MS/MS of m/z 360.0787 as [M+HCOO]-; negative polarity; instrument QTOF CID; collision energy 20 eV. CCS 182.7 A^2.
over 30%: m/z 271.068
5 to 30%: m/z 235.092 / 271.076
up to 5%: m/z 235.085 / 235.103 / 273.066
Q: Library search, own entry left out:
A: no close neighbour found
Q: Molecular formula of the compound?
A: C13H18ClN3O2S
Q: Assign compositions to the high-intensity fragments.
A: 271.068 C12H16ClN2OS-; 235.092 C12H15N2OS-
Q: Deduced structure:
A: NC(=O)N1CCCC(C(=O)NCCc2ccc(Cl)s2)C1
Q: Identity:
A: N3-[2-(5-chlorothiophen-2-yl)ethyl]piperidine-1,3-dicarboxamide
